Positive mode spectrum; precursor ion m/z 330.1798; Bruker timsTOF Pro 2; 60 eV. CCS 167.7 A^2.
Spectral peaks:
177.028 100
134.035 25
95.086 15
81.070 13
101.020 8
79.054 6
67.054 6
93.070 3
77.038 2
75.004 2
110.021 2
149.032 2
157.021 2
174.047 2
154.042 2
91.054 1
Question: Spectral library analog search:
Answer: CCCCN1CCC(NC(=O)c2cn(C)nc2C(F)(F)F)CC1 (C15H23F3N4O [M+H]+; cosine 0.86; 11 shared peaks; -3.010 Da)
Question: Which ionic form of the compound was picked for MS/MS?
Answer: [M+H]+
Question: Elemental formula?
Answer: C16H22F3N3O
Question: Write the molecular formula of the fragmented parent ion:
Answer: C16H23F3N3O+
Question: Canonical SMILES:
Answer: FC(F)(F)c1c(C(=O)N2CC3(C)CC2CC(C)(C)C3)cnn1C
